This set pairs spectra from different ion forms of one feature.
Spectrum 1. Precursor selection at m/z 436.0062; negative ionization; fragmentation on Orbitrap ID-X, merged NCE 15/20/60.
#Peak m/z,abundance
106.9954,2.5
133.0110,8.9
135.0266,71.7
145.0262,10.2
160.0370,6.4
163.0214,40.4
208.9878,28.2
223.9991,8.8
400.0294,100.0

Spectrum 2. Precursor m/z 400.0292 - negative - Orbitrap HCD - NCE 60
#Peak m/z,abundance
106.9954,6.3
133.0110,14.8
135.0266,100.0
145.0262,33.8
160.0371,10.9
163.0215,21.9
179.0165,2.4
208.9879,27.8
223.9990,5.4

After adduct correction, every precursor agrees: 401.0368 from 436.0062 as [M+Cl]-; 401.0365 from 400.0292 as [M-H]-.
{"formula": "C17H14F3NO3S2", "smiles": "O=S(=O)(NCC(c1ccsc1)c1ccco1)c1cccc(C(F)(F)F)c1"}
